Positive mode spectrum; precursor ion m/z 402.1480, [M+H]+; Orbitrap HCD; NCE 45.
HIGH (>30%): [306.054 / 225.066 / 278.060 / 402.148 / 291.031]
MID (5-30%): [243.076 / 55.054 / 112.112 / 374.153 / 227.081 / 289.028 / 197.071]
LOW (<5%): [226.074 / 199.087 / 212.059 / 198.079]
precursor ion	C20H24N3O4S+
fragments	306.054 C13H12N3O4S+; 278.060 C12H12N3O3S+; 225.066 C13H9N2O2+
formula	C20H23N3O4S
rdbe	11
groups	lactam; sulfonamide; benzene ring; pyridine
smiles	CN1C(=O)c2cc(S(=O)(=O)NC3CCCCCC3)ccc2Oc2cccnc21
